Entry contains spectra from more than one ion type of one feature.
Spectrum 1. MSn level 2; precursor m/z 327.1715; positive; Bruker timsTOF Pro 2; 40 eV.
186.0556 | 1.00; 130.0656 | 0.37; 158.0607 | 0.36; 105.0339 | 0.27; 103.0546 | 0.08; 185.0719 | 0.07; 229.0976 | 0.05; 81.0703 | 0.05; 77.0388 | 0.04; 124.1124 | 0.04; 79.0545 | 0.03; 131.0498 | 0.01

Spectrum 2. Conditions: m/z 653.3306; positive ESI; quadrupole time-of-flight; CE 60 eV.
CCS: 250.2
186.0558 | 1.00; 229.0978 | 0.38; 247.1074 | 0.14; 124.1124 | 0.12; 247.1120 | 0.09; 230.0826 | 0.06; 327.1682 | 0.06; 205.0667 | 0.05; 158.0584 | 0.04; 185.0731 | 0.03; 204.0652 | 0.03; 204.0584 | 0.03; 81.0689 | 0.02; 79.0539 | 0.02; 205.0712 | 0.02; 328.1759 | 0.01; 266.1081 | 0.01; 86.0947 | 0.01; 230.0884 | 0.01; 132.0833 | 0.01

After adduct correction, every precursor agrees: 326.1642 from 327.1715 as [M+H]+; 326.1617 from 653.3306 as [2M+H]+.
1. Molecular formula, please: C19H22N2O3
2. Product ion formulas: from the [M+H]+ precursor, 186.0556 C11H8NO2+; 185.0719 C11H9N2O+; 158.0607 C10H8NO+; 130.0656 C9H8N+; 105.0339 C7H5O+
3. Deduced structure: Cc1nc(C(=O)N2CCOC3(CCCC3)C2)c(-c2ccccc2)o1
